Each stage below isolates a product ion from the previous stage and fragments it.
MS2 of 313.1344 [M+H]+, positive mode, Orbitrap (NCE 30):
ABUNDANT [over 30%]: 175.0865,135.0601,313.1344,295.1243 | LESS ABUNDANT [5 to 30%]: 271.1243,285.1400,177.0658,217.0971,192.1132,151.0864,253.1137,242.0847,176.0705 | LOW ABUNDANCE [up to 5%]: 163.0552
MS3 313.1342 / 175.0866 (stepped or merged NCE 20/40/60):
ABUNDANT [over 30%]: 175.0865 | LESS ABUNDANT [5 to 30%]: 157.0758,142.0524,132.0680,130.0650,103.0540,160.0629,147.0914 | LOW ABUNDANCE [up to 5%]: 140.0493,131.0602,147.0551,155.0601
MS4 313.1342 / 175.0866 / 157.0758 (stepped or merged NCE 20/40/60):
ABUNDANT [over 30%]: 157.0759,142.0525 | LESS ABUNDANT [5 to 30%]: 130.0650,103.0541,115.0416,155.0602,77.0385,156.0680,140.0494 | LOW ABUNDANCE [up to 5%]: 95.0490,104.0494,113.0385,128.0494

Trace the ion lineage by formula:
C18H18FN2O2+, minus C8H7FO gives C10H11N2O+, minus H2O gives C10H9N2+
Question: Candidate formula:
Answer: C18H17FN2O2
Question: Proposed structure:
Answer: CC(=O)Nc1cccc(NC(=O)C2(c3ccc(F)cc3)CC2)c1
